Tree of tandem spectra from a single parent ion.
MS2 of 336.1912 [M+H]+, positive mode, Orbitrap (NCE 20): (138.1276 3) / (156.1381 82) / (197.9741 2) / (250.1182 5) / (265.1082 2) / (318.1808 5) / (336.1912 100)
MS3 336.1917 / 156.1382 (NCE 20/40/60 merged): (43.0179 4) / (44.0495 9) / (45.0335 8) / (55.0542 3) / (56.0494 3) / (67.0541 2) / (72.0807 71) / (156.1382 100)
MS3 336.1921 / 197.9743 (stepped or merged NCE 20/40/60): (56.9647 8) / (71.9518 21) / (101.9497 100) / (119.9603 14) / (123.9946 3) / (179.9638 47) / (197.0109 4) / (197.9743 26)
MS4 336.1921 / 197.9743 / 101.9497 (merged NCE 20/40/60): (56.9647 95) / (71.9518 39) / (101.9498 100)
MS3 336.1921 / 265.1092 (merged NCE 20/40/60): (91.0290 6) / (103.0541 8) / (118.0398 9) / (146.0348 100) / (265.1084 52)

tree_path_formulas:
C17H26N3O4+, minus C8H8N2O3 gives C9H18NO+
1. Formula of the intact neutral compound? C17H25N3O4
2. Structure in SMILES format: Cc1c(NC(=O)C(C)N2CCCC(C(C)O)C2)cccc1[N+](=O)[O-]
